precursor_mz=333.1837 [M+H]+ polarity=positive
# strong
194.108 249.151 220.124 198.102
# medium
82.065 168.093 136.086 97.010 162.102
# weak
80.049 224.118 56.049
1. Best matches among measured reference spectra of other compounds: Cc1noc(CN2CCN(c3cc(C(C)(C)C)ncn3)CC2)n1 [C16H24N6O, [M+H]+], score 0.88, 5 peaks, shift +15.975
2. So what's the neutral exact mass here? 332.1761
3. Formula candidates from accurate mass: C8H23ClF2N10 (+0.1 ppm), C16H21FN6O (+1.0 ppm), C13H22F2N6O2 (-2.4 ppm); 17 CHNOPSFCl formulas within 5 ppm
4. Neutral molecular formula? C16H21FN6O
5. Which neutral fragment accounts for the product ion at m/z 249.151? C3H4N2O
6. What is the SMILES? Cc1nnc(CN2CCN(c3nc(C4CC4)nc(C)c3F)CC2)o1
7. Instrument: Orbitrap ID-X
8. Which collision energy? NCE 45%
